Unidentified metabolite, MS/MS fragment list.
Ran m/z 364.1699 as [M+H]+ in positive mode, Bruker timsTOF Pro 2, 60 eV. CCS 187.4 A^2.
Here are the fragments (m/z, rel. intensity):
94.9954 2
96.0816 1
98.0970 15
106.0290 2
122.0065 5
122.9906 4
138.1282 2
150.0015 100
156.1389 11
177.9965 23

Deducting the [M+H]+ adduct from the precursor gives 364.1699 - 1.0073 = 363.1626 Da.
Within 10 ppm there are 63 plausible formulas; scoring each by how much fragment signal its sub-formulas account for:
C11H25N9OS2 +0.8 ppm, 25%
C12H24F3N3O6 +2.5 ppm, 91%
C18H25N3O3S +2.6 ppm, 100%
C12H26N7O2PS +5.5 ppm, 86%
C11H19F6N7 +5.5 ppm, 25%
We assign C18H25N3O3S, which fits the MS/MS peaks best (+2.6 ppm; RDBE = 8).
Sub-formulas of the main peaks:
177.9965 C8H4NO2S+, loss of C10H22N2O
156.1389 C9H18NO+, loss of C9H8N2O2S
150.0015 C7H4NOS+, loss of C11H22N2O2
122.0065 C6H4NS+, loss of C12H22N2O3
98.0970 C6H12N+, loss of C12H14N2O3S
Proposed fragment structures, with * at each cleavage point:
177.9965 *C(=O)c1cnc(-c2ccco2)s1
156.1389 *CC1CCN(CC(C)O)CC1
150.0015 *c1cnc(-c2ccco2)s1
This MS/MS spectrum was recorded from CC(O)CN1CCC(CN(C)C(=O)c2cnc(-c3ccco3)s2)CC1, which has the formula C18H25N3O3S.
